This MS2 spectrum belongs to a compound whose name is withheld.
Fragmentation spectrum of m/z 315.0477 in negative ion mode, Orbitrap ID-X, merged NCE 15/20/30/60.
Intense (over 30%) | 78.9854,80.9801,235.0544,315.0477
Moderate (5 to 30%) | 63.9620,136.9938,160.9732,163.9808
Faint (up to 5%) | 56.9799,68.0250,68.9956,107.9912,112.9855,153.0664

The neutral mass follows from [M-H]- as 315.0477 + 1.0073 = 316.0550 Da.
How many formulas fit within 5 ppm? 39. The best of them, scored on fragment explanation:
C12H16N2O4S2 -0.5 ppm, 98%
C10H10F2N6O2S -1.3 ppm, 95%
C11H14FN4O2PS -3.0 ppm, 95%
For C12H16N2O4S2, m/z 160.9732 corresponds to C5H5O2S2-; C10H10F2N6O2S offers no such fragment.
Assigned: C12H16N2O4S2; ppm error -0.5; rings + double bonds 6.
Fragment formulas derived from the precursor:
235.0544 C11H11N2O2S-, loss of CH4O2S
163.9808 C7H2NO2S-, loss of C5H13NO2S
160.9732 C5H5O2S2-, loss of C7H10N2O2
136.9938 C6H3NOS-, loss of C6H12NO3S
107.9912 C5H2NS-, loss of C7H13NO4S
80.9801 C4HS-, loss of C8H14N2O4S
78.9854 CH3O2S-, loss of C11H12N2O2S
63.9620 O2S-, loss of C12H15N2O2S
Structural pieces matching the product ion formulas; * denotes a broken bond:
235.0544 *c1cc(C(=O)NCC(=O)N2CCCC2)cs1
163.9808 *C(=O)CNC(=O)c1csc(*)c1
160.9732 *c1csc(S(C)(=O)=O)c1
136.9938 *CNC(=O)c1csc(*)c1
So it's CS(=O)(=O)c1cc(C(=O)NCC(=O)N2CCCC2)cs1, which fits C12H16N2O4S2.
